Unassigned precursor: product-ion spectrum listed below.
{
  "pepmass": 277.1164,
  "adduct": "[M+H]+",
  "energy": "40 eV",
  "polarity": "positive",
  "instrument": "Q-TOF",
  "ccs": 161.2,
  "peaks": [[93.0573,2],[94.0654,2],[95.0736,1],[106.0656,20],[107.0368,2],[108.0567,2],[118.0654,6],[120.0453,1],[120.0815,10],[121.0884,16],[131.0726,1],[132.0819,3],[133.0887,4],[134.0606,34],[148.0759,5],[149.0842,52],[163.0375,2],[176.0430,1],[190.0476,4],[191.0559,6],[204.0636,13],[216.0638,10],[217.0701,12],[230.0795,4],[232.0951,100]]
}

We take [M+H]+, so the intact neutral weighs 277.1164 - 1.0073 = 276.1091 Da.
Accurate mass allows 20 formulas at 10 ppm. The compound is C12H15F3N2O2 (+2.0 ppm, 5 rings plus double bonds).
Observed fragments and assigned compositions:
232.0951 C11H13F3NO+, loss of formamide (or NH3 + CO) (CH3NO)
217.0701 C10H10F3NO+, loss of C2H6NO
216.0638 C10H9F3NO+, loss of C2H7NO
204.0636 C9H9F3NO+, loss of C3H7NO
191.0559 C8H8F3NO+, loss of C4H8NO
134.0606 C8H8NO+, loss of C4H8F3NO
121.0884 C8H11N+, loss of C4H5F3NO2
118.0654 C8H8N+, loss of C4H8F3NO2
106.0656 C7H8N+, loss of C5H8F3NO2
In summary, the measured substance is CCC(Nc1cccc(OCC(F)(F)F)c1)C(N)=O, of composition C12H15F3N2O2.
